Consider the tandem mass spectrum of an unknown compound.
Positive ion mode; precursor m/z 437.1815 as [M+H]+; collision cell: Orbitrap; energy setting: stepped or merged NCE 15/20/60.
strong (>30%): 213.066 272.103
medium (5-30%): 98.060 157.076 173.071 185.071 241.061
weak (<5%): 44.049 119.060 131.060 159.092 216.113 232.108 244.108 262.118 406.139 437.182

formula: C23H24N4O5
smiles: CCOC(=O)c1cccc(NC(=O)Cn2c(=O)c(CCC(=O)NC)nc3ccccc32)c1
name: ETHYL 3-(2-{3-[2-(METHYLCARBAMOYL)ETHYL]-2-OXO-1,2-DIHYDROQUINOXALIN-1-YL}ACETAMIDO)BENZOATE
